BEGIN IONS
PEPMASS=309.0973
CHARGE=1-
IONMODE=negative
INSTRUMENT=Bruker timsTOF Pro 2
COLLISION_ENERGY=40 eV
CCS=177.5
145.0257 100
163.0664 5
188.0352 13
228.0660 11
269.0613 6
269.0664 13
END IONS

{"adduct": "[M-H]-", "formula": "C14H13F3N4O", "groups": "amide; benzene ring; trifluoromethyl", "name": "N-[(4-cyclopropyl-4H-1,2,4-triazol-3-yl)methyl]-4-(trifluoromethyl)benzamide", "smiles": "O=C(NCc1nncn1C1CC1)c1ccc(C(F)(F)F)cc1"}
